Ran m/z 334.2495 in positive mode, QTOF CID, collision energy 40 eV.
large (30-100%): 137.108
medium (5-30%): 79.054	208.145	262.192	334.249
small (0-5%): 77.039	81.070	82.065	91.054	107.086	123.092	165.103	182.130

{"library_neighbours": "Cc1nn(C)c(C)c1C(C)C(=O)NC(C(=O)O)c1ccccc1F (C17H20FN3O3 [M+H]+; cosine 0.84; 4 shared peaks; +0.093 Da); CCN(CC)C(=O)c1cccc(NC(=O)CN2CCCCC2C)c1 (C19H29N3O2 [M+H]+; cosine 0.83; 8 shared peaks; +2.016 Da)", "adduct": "[M+H]+", "candidate_formulas": "C16H32FN3O3 (-1.6 ppm), C19H31N3O2 (+1.8 ppm), C18H36ClNO2 (-3.7 ppm), C16H35N3O2S (-8.3 ppm); 11 CHNOPSFCl formulas within 10 ppm", "formula": "C19H31N3O2", "fragments": "208.145 C11H18N3O+, 137.108 C8H13N2+, 79.054 C6H7+", "smiles": "CCOC1CC(NC(=O)C(C)c2c(C)nn(C)c2C)C12CCCC2"}
